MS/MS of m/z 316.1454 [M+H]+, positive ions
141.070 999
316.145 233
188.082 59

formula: C20H17N3O
smiles: CN(Cc1cccc2ccccc12)c1cc(=O)n2ccccc2n1
name: 2-{methyl[(naphthalen-1-yl)methyl]amino}-4H-pyrido[1,2-a]pyrimidin-4-one
instrument: Bruker timsTOF Pro 2
collision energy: 20 eV
ccs: 171.2
